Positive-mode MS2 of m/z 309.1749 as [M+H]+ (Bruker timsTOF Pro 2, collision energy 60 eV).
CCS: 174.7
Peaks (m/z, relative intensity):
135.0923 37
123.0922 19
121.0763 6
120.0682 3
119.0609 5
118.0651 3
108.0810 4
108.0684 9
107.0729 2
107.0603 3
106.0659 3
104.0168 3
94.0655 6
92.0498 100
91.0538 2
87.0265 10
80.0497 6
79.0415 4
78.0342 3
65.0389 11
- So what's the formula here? C15H24N4OS
- Composition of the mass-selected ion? C15H25N4OS+
- SMILES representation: CC1SCCN(C(=O)NCc2cccnc2N(C)C)C1C
